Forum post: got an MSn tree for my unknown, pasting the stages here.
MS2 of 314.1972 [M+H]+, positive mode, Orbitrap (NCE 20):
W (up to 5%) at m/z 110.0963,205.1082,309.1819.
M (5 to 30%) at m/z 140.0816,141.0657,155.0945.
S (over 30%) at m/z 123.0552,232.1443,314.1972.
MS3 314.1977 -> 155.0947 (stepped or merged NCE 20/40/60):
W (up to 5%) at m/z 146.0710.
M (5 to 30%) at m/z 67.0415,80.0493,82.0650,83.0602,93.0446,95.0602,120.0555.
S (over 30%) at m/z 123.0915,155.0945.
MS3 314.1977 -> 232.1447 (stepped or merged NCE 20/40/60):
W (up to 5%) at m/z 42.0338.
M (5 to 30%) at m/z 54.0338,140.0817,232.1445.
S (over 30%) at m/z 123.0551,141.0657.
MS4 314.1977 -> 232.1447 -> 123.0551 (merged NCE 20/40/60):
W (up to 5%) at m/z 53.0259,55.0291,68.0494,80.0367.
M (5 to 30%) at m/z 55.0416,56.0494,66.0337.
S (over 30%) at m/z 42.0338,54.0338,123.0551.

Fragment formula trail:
C17H24N5O+ -(C4H6N2)-> C13H18N3O+ -(C7H11N)-> C6H7N2O+
- What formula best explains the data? C17H23N5O
- What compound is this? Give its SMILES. Cc1cnn(C2CC3CCC(C2)N3C(=O)c2cc(C)n(C)n2)c1
